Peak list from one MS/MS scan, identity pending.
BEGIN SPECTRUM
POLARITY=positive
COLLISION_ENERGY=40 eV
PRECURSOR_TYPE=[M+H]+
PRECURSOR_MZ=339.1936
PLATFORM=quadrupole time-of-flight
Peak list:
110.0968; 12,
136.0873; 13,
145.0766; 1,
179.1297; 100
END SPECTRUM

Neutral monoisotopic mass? 338.1855. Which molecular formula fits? C18H22N6O. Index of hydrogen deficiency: 11. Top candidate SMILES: Cc1cccc(-c2noc(CN3CCCC(Cn4cncn4)C3)n2)c1.
